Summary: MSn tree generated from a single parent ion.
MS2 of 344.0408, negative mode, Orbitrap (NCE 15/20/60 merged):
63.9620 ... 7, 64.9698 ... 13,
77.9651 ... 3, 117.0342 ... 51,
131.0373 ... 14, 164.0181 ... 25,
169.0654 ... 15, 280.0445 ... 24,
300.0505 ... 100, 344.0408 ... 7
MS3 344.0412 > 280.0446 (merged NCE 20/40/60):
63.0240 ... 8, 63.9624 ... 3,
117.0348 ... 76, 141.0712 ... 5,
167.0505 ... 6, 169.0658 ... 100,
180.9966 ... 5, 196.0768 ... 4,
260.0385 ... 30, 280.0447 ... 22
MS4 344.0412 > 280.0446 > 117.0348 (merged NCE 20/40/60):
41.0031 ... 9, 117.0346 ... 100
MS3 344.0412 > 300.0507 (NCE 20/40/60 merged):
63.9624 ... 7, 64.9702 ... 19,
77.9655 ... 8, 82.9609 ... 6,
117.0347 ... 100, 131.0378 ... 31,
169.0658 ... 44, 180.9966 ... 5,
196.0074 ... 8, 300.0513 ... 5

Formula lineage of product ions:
C14H12F2NO5S- -(CHFO2)-> C13H11FNO3S- -(C5H6FNO2S)-> C8H5O-
C14H12F2NO5S- -(CO2)-> C13H12F2NO3S-
Adduct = [M-H]-
Formula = C14H13F2NO5S
Smiles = O=C(O)C1CN(S(=O)(=O)c2cc3ccccc3o2)CCC1(F)F
